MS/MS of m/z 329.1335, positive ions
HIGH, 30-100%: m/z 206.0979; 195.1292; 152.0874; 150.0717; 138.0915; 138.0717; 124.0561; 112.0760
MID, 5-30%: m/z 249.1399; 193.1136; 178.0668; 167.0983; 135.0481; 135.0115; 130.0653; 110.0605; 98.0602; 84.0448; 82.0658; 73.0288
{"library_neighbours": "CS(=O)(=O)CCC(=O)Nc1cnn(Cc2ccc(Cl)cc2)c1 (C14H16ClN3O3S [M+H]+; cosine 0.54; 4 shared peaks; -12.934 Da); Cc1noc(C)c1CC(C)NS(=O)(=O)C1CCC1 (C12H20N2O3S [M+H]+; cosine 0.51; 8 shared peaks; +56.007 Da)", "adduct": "[M+H]+", "formula": "C15H21FN2O3S", "fragments": "206.0979 C12H13FNO+, 195.1292 C11H16FN2+, 152.0874 C9H11FN+, 150.0717 C9H9FN+, 138.0915 C8H12NO+, 138.0717 C8H9FN+, 124.0561 C7H7FN+, 112.0760 C6H10NO+", "rdbe": "6", "name": "1-[4-(2-fluorophenyl)-1,4-diazepan-1-yl]-3-methanesulfonylpropan-1-one", "smiles": "CS(=O)(=O)CCC(=O)N1CCCN(c2ccccc2F)CC1", "instrument": "Bruker timsTOF Pro 2", "collision_energy": "40 eV", "ccs": "167.0"}
